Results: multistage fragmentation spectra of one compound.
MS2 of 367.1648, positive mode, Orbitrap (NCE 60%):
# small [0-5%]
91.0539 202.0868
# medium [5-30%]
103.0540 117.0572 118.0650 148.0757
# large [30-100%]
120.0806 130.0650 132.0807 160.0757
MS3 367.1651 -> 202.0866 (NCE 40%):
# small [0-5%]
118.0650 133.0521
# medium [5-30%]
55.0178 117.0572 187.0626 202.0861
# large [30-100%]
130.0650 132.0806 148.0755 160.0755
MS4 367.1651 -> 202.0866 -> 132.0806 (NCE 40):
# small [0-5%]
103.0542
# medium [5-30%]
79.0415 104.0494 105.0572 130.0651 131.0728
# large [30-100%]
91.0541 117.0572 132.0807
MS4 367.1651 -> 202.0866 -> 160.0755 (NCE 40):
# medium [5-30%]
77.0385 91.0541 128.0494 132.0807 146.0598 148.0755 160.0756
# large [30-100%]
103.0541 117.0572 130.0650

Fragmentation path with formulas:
C21H23N2O4+ -(C9H11NO2)-> C12H12NO2+ -(C3H2O2)-> C9H10N+
C21H23N2O4+ -(C9H11NO2)-> C12H12NO2+ -(C2H2O)-> C10H10NO+
{"adduct": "[M+H]+", "formula": "C21H22N2O4", "class": "Carboxylic acids and derivatives / Amino acids, peptides, and analogues", "name": "EiM08-13459", "smiles": "COc1cccc2ccn(CCC(=O)NC(Cc3ccccc3)C(=O)O)c12"}
